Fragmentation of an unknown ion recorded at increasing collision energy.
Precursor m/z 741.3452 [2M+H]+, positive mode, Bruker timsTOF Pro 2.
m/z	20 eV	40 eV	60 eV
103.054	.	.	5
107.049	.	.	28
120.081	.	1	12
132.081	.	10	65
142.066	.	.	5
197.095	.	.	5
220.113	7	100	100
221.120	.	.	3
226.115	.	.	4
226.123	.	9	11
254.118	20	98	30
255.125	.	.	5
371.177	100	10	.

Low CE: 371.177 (C24H23N2O2+) most intense. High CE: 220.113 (C16H14N+) most intense.
Annotate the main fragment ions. 371.177 C24H23N2O2+; 254.118 C16H16NO2+; 226.123 C15H16NO+; 220.113 C16H14N+; 132.081 C9H10N+; 120.081 C8H10N+; 107.049 C7H7O+. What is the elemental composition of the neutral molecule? C24H22N2O2. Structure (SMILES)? O=C(COc1ccccc1)NCC(c1ccccc1)c1c[nH]c2ccccc12.
